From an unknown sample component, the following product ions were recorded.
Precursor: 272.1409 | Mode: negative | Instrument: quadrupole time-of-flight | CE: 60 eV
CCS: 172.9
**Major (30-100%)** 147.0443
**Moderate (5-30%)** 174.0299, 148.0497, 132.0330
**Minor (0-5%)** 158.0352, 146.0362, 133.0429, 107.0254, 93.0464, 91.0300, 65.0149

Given [M-H]-, one obtains M = 272.1409 + 1.0073 = 273.1482 Da.
Considering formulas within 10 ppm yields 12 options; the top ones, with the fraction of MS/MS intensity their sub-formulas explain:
C15H19N3O2 +1.6 ppm, 99%
C10H19F4N3O +6.4 ppm, 89%
C8H16FN9O +7.3 ppm, 96%
Selected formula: C15H19N3O2 (error +1.6 ppm, RDBE 8).
Diagnostic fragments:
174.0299 C8H4N3O2-, loss of C7H14
146.0362 C7H4N3O-, loss of C8H14O
132.0330 C7H4N2O-, loss of C8H14NO
Substructure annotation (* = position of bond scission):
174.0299 *C(=O)Nc1ccc2[nH]c(=O)[nH]c2c1
146.0362 *Nc1ccc2[nH]c(=O)[nH]c2c1
132.0330 *c1ccc2[nH]c(=O)[nH]c2c1
The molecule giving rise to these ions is O=C(CC1CCCCC1)Nc1ccc2[nH]c(=O)[nH]c2c1 (C15H19N3O2).
